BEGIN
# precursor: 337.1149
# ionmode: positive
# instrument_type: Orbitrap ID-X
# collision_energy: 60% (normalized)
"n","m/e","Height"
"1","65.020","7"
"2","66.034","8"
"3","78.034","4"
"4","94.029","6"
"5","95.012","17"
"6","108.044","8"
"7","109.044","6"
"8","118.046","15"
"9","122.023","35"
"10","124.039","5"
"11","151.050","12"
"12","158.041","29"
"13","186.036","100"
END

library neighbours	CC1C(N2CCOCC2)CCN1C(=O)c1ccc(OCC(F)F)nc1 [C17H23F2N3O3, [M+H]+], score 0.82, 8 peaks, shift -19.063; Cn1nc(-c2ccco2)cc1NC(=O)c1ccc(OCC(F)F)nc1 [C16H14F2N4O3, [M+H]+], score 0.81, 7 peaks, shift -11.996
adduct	[M+H]+
candidate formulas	C22H18ClF (-1.4 ppm), C12H24ClF2O4P (+2.2 ppm), C17H15F3N2O2 (-2.8 ppm), C8H17F4N6O2P (-3.1 ppm); 43 CHNOPSFCl formulas within 5 ppm
formula	C17H15F3N2O2
diagnostic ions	109.044 = fluorobenzyl
smiles	n1cc(C(=O)N2CCC2c2cccc(F)c2)ccc1OCC(F)F
